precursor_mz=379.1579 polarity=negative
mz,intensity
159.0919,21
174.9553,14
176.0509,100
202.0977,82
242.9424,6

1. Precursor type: [M-H]-
2. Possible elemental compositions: C21H21FN4O2 (+0.8 ppm), C17H26F2O7 (+1.4 ppm), C15H27Cl2FN6 (-1.7 ppm), C11H27F2N4O6P (+4.1 ppm); 47 CHNOPSFCl formulas within 5 ppm
3. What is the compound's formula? C21H21FN4O2
4. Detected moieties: lactam; urea; benzene ring; indole; aryl fluoride
5. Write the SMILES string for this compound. O=C(NCCc1c[nH]c2ccccc12)NC1CC(=O)N(c2ccc(F)cc2)C1
6. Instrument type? Orbitrap ID-X
7. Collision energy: NCE 20%
